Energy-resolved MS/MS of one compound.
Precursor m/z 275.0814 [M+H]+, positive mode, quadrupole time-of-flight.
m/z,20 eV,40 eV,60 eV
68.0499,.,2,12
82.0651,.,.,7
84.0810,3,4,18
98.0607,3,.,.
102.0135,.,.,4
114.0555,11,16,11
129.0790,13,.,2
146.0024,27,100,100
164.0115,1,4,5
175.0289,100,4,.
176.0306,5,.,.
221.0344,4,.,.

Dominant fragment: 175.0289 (C4H7N4O2S+) at low energy, 146.0024 (C3H4N3O2S+) at high energy.
Which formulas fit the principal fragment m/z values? 175.0289 C4H7N4O2S+, 146.0024 C3H4N3O2S+, 114.0555 C5H8NO2+, 84.0810 C5H10N+, 68.0499 C4H6N+. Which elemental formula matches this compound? C9H14N4O4S. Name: 2-[N-(cyclopropylmethyl)-2-methyl-2H-1,2,3-triazole-4-sulfonamido]acetic acid. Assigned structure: Cn1ncc(S(=O)(=O)N(CC(=O)O)CC2CC2)n1.
